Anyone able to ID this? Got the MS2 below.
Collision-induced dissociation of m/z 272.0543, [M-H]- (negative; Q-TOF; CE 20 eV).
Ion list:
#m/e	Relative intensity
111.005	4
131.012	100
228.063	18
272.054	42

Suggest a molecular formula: C12H10F3NO3
Can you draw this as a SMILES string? O=C(O)C1CCN(C(=O)c2ccc(F)c(F)c2F)C1
